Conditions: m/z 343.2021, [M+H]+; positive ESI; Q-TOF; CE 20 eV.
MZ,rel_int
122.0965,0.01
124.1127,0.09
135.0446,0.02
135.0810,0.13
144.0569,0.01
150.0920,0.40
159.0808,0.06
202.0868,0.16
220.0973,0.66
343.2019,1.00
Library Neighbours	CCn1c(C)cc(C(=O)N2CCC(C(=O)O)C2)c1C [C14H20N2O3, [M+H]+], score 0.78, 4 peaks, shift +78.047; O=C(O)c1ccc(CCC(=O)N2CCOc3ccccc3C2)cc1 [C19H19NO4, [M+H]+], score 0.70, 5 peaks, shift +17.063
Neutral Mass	342.1943
Candidate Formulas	C20H26N2O3 (+1.4 ppm), C19H31ClO3 (-3.9 ppm), C15H32FO5P (-6.8 ppm), C16H32ClFO4 (-7.3 ppm), C12H27FN4O6 (+9.8 ppm); 39 CHNOPSFCl formulas within 10 ppm
Formula	C20H26N2O3
Precursor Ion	C20H27N2O3+
Name	1-(1-ethyl-2,5-dimethyl-1H-pyrrole-3-carbonyl)-5-(3-methoxyphenyl)pyrrolidin-3-ol
Smiles	N1(C(=O)c2cc(C)n(CC)c2C)CC(O)CC1c1cccc(OC)c1
